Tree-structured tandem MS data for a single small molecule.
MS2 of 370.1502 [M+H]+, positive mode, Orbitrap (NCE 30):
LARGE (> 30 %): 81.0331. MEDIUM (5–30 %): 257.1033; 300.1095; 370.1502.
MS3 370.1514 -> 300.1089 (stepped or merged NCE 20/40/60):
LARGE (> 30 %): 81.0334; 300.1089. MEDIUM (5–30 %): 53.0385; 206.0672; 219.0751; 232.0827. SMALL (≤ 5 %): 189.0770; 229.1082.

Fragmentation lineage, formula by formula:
C18H20N5O4+ -(C4H6O)-> C14H14N5O3+
FORMULA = C18H19N5O4
SMILES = CC(=O)C(C)n1c(=O)c2c(nc3n(Cc4ccco4)c(C)cn23)n(C)c1=O
